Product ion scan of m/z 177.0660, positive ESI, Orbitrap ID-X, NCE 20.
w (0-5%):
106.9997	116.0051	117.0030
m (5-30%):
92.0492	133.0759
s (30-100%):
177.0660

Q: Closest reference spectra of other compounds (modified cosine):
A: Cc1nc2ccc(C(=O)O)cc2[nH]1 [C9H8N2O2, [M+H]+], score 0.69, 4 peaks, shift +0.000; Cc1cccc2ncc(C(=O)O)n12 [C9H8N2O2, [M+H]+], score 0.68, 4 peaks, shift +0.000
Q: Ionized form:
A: [M+H]+
Q: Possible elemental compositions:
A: C9H8N2O2 (+0.8 ppm)
Q: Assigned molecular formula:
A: C9H8N2O2
Q: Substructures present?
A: carboxylic acid; benzene ring; pyrazole
Q: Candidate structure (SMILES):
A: Cn1nc2ccccc2c1C(=O)O
